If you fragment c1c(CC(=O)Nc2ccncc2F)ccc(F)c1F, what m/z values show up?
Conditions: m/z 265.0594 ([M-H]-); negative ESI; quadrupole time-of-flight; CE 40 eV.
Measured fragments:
**Abundant** 127.0365 [C7H5F2-]
**Less abundant** 107.0298 [C7H4F-]; 152.0316 [C8H4F2N-]; 111.0363 [C5H4FN2-]; 87.0235 [C7H3-]; 245.0526 [C13H7F2N2O-]; 153.0151
CCS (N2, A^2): 155.1
